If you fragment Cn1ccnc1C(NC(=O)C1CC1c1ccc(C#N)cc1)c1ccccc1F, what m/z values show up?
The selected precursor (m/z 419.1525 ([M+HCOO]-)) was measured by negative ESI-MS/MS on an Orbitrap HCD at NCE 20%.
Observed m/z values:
41.9981 6
44.9977 30
116.0501 8
167.0608 7
212.0822 6
224.0823 12
353.1404 14
373.1464 100
